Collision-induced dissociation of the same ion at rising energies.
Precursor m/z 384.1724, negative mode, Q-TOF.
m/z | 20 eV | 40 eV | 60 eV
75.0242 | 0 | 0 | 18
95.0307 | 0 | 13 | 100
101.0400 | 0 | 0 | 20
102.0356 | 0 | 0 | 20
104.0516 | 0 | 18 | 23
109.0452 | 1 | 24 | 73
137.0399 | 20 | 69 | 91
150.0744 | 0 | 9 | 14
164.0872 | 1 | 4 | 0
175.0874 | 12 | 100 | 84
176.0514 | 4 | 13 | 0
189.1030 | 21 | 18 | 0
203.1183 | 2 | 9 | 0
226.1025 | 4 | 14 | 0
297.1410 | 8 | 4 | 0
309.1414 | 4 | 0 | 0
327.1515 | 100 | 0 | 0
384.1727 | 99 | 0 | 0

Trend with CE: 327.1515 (C19H20FN2O2-) dominant early, 95.0307 (C6H4F-) dominant late.
adduct	[M-H]-
fragments	327.1515 C19H20FN2O2-; 189.1030 C11H13N2O-; 176.0514 C10H7FNO-; 175.0874 C10H11N2O-; 150.0744 C9H9FN-; 109.0452 C7H6F-; 101.0400 C8H5-; 95.0307 C6H4F-
formula	C21H24FN3O3
smiles	C1CN(CC(=O)NC(C(=O)NC)c2ccccc2)CC(c2cccc(F)c2)O1
